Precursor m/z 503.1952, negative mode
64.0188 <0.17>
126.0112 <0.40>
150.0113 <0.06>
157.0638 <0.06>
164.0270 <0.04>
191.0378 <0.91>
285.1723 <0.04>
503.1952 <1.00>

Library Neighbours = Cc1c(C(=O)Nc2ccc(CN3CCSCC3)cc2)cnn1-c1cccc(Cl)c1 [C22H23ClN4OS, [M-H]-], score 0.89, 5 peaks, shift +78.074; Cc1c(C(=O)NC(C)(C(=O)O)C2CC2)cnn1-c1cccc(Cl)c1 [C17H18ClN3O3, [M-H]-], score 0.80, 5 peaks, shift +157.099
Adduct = [M-H]-
Neutral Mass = 504.2041
Candidate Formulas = C17H37N4O9PS (+1.2 ppm), C21H36ClF3N2O4S (-2.3 ppm), C18H30F5N6O3P (-2.5 ppm), C27H29ClN6O2 (-3.1 ppm), C19H32N6O8S (+4.4 ppm); 162 CHNOPSFCl formulas within 5 ppm
Formula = C27H29ClN6O2
Fragments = 285.1723 C16H21N4O-, 191.0378 C10H8ClN2-, 157.0638 C9H7N3-, 64.0188 C4H2N-
Class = Benzene and substituted derivatives / Anilides
Smiles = Cc1c(C(=O)Nc2ccc(N3CCC(N4CCOCC4)CC3)c(C#N)c2)cnn1-c1ccc(Cl)cc1
Instrument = Orbitrap ID-X
Collision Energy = merged NCE 20/45/60
